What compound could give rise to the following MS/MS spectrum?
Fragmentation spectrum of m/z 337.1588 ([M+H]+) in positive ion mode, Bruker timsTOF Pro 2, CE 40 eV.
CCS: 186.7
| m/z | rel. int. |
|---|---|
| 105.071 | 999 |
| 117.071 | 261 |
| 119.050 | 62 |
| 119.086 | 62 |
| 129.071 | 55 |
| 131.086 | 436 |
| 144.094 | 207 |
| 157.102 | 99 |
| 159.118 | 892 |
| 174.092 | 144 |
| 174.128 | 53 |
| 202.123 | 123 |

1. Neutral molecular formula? C17H24N2O3S
2. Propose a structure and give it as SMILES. Cc1ccccc1C1CCN(C(=O)NC2CCS(=O)(=O)C2)CC1
